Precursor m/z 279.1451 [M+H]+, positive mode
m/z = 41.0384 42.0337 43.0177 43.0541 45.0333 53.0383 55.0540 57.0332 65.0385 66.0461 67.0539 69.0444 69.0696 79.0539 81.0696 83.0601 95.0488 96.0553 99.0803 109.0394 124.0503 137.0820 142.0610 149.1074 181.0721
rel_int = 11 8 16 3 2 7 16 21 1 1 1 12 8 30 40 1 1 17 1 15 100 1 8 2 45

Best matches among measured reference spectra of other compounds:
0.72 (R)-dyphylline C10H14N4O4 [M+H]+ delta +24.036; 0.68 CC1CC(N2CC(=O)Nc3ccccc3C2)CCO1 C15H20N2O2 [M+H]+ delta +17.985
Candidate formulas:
C13H18N4O3 (-0.2 ppm), C13H26O2S2 (+1.4 ppm), C10H19FN4O4 (-4.3 ppm), C8H18F4N4O2 (+4.4 ppm), C12H22O7 (+4.6 ppm); 7 CHNOPSFCl formulas within 5 ppm
What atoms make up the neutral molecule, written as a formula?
C13H18N4O3
Interpreted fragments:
181.0721 C7H9N4O2+; 81.0696 C6H9+; 79.0539 C6H7+; 69.0696 C5H9+; 57.0332 C3H5O+; 55.0540 C4H7+; 43.0177 C2H3O+; 41.0384 C3H5+
Structural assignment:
Cn1c(=O)c2c(ncn2CC2CCCOC2)n(C)c1=O
Which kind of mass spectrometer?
Orbitrap ID-X
CE:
NCE 60
